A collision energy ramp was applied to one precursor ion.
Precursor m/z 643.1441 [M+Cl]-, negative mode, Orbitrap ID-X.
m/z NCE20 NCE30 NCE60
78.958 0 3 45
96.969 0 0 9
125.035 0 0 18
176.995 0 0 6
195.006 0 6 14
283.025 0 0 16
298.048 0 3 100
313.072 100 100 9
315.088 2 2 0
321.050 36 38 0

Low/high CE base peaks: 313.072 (C17H13O6-) / 298.048 (C16H10O6-).
Q: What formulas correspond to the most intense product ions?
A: 313.072 C17H13O6-, 298.048 C16H10O6-
Q: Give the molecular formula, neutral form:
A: C28H32O15
Q: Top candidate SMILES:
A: COc1ccc(-c2coc3cc(OC4OC(COC5OCC(O)C(O)C5O)C(O)C(O)C4O)c(OC)c(O)c3c2=O)cc1
Q: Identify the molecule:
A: Kakkalide
